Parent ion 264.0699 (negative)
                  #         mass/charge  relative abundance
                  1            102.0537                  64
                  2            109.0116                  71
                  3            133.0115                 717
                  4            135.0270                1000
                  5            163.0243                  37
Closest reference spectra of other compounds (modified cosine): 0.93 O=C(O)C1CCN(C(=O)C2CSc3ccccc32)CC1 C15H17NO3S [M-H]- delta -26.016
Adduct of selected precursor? [M-H]-
Candidate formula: C13H15NO3S
Give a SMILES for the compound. CN(CCC(=O)O)C(=O)C1CSc2ccccc21
MS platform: Bruker timsTOF Pro 2
CE: 60 eV
CCS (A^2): 173.7
